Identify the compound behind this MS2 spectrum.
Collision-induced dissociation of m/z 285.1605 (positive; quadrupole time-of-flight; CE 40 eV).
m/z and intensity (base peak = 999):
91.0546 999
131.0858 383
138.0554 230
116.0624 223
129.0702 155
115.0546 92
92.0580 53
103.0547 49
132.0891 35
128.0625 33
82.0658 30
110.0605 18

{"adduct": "[M+H]+", "formula": "C17H20N2O2", "smiles": "CC(C)c1ocnc1C(=O)NC1CC(c2ccccc2)C1"}
